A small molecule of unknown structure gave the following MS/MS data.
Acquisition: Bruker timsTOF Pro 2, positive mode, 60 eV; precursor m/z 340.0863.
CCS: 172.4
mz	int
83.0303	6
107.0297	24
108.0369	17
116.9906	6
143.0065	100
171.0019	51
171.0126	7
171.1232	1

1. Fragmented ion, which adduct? [M+H]+
2. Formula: C15H15ClFN3O3
3. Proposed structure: Cc1cc(C(=O)N2CCCC3(C2)NC(=O)NC3=O)c(Cl)cc1F
